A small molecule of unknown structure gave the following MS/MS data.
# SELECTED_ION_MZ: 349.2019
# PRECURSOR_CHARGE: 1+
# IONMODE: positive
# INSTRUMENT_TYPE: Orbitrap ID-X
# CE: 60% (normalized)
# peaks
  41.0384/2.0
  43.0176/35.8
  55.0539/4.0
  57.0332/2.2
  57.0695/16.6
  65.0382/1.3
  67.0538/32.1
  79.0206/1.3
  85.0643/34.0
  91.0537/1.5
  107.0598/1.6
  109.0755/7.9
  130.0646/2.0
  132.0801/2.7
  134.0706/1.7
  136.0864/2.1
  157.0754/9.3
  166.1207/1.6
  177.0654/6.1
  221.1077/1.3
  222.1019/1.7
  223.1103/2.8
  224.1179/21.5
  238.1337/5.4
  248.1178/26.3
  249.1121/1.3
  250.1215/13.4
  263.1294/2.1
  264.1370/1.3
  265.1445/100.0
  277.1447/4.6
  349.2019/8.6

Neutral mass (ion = [M+H]+): 349.2019 - 1.0073 = 348.1946 Da.
The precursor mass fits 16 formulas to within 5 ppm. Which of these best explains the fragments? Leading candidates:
C11H22F2N10O 0.0 ppm, 95%
C13H28N6O3S +0.8 ppm, 94%
C21H24N4O -1.1 ppm, 97%
C18H25FN4O2 -4.4 ppm, 94%
Given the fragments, C21H24N4O is the most plausible formula (-1.1 ppm; RDBE 12).
Here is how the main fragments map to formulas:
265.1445 C16H17N4+, loss of C5H8O
248.1178 C16H14N3+, loss of C5H11NO
224.1179 C14H14N3+, loss of C7H11NO
85.0643 C5H9O+, loss of C16H16N4
67.0538 C5H7+, loss of C16H18N4O
57.0695 C4H9+, loss of C17H16N4O; butyl cation
43.0176 C2H3O+, loss of C19H22N4
Hence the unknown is Cc1nn2c(NCC3CCCO3)c3c(nc2c1-c1ccccc1)CCC3, corresponding to C21H24N4O.
Note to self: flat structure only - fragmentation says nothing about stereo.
